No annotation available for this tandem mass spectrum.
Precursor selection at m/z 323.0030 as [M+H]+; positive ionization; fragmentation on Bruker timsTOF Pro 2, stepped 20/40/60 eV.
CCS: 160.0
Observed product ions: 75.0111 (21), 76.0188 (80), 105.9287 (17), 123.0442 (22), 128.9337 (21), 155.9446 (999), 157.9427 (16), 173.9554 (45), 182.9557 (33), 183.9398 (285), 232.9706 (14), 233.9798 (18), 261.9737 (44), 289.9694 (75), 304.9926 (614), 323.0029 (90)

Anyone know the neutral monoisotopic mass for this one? 321.9953
Identify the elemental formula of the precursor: C13H12BrN2O3+
Fragment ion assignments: 304.9926 C13H10BrN2O2+; 183.9398 C6H3BrNO+; 155.9446 C5H3BrN+
Peak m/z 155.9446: C5H3BrN+
List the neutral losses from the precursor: H2O (water) to 304.9926
MolecularFormula: C13H11BrN2O3
Number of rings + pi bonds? 9
Substructure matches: amide, phenol, methoxy, benzene ring, pyridine, aryl bromide
Deduced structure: COc1ccc(O)c(NC(=O)c2ncccc2Br)c1
